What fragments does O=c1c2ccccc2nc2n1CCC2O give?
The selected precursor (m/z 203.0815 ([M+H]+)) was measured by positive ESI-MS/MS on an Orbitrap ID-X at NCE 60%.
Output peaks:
54.0335[12] | 82.0283[58] | 95.0487[7] | 103.0539[3] |
105.0443[3] | 115.0538[5] | 117.0568[3] | 128.0490[3] |
129.0442[2] | 130.0647[34] | 140.0491[10] | 143.0726[3] |
146.0596[4] | 155.0599[5] | 156.0677[5] | 157.0756[15] |
158.0597[16] | 167.0601[8] | 184.0629[13] | 185.0707[100]
